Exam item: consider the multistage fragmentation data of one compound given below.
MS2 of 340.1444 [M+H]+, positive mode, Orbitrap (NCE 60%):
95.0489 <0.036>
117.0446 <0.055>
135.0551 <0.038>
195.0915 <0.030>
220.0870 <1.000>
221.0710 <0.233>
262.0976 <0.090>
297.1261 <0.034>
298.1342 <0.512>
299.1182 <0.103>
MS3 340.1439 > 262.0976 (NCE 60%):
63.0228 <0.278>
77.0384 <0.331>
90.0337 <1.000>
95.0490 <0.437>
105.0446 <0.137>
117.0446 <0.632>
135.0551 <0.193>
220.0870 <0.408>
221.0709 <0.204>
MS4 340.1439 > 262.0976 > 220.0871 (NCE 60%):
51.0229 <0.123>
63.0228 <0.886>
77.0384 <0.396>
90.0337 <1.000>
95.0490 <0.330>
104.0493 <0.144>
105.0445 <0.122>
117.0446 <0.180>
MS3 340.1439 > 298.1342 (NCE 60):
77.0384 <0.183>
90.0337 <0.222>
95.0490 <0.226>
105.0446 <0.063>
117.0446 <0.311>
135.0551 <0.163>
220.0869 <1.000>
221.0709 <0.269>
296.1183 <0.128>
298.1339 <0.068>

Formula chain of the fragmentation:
C22H18N3O+ -(C6H6)-> C16H12N3O+ -(C2H2O)-> C14H10N3+
C22H18N3O+ -(C2H2O)-> C20H16N3+
1. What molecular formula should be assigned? C22H17N3O
2. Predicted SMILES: CC(=O)Nc1ccc2nc(-c3ccccc3)c(-c3ccccc3)nc2c1
